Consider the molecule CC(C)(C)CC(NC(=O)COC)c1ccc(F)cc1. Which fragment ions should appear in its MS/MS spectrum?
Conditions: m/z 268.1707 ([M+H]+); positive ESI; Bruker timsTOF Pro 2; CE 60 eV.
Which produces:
77.039 49 C6H5+
83.029 142
95.029 30 C6H4F+
97.046 29 C6H6F+
103.052 38 C8H7+
103.056 88
103.061 26
109.045 999 C7H6F+
